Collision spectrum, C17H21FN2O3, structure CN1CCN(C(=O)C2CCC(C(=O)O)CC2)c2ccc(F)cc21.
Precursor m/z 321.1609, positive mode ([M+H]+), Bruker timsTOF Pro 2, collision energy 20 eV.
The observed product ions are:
high (>30%): [167.0983 [C9H12FN2+], 127.0757 [C7H11O2+]]
mid (5-30%): [109.0651 [C7H9O+], 81.0703 [C6H9+]]
low (<5%): [152.0746 [C8H9FN2+], 166.0903 [C9H11FN2+], 321.1606 [C17H22FN2O3+]]
Ion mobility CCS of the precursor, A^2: 177.1
